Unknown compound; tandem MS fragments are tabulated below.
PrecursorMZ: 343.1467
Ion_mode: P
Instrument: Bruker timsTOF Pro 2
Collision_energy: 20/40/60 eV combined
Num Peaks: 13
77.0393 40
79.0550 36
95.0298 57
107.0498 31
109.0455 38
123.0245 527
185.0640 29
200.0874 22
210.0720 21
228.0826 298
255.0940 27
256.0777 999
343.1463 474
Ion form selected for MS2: [M+H]+. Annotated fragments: 256.0777 C15H11FNO2+, 228.0826 C14H11FNO+, 123.0245 C7H4FO+, 109.0455 C7H6F+, 95.0298 C6H4F+. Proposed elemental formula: C19H19FN2O3. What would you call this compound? 3-(2-fluorobenzamido)-4-methyl-N-[(3R)-oxolan-3-yl]benzamide. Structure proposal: Cc1ccc(C(=O)NC2CCOC2)cc1NC(=O)c1ccccc1F.
